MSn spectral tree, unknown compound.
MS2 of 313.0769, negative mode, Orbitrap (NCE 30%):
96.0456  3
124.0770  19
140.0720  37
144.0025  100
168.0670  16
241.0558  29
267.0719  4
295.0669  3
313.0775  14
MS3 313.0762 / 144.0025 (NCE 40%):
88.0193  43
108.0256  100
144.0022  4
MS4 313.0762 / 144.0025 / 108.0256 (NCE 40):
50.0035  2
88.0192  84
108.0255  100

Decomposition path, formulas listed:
C14H15ClFN2O3-, minus C8H11NO3 gives C6H4ClFN-, minus ClH gives C6H3FN-
Adduct: [M-H]-
Formula: C14H16ClFN2O3
Smiles: CC1(C(=O)O)CCCN1CC(=O)Nc1ccc(F)cc1Cl
